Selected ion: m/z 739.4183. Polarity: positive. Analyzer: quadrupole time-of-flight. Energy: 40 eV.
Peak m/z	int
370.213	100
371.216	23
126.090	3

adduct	[2M+H]+
formula	C21H27N3O3
smiles	COc1ccc2nc(C)c(C(=O)NCCC(=O)N3CCCCCC3)cc2c1
